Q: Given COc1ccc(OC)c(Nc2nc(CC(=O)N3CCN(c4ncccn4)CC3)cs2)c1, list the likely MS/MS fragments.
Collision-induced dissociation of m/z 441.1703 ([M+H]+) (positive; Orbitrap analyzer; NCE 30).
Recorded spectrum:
mz 122.071 | int 2 | ion C6H8N3+; mz 165.113 | int 11 | ion C8H13N4+; mz 249.069 | int 11 | ion C12H13N2O2S+; mz 277.064 | int 100 | ion C13H13N2O3S+; mz 441.169 | int 16 | ion C21H25N6O3S+
